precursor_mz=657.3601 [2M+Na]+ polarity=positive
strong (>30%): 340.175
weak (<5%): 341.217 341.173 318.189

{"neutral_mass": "317.1852", "formula": "C16H23N5O2", "fragments": "340.175 C16H23N5NaO2+", "instrument": "Bruker timsTOF Pro 2", "collision_energy": "20 eV", "ccs": "263.1"}
